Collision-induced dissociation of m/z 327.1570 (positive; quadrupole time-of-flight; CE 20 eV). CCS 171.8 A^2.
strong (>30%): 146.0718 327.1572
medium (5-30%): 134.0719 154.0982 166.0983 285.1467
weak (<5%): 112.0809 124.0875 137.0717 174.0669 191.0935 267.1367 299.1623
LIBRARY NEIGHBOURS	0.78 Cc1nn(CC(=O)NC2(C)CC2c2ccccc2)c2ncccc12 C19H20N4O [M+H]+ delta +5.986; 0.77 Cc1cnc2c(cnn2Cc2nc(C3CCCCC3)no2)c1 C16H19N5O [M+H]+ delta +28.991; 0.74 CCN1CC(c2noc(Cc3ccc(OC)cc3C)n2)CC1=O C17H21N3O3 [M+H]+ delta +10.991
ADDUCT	[M+H]+
FORMULA	C16H18N6O2
GROUPS	lactam; pyridine; pyrazole
SMILES	C(c1nc(C2CC(=O)N(CC)C2)no1)n1ncc2cc(C)cnc21
NAME	1-ethyl-4-[5-({5-methyl-1H-pyrazolo[3,4-b]pyridin-1-yl}methyl)-1,2,4-oxadiazol-3-yl]pyrrolidin-2-one
